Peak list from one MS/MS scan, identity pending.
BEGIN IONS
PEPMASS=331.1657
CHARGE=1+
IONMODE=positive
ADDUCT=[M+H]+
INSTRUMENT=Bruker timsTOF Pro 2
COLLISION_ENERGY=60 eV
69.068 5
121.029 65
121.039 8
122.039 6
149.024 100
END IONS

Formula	C18H22N2O4
Smiles	O=C(O)c1cccc(C(=O)N2CCN(C(=O)C3CCCC3)CC2)c1
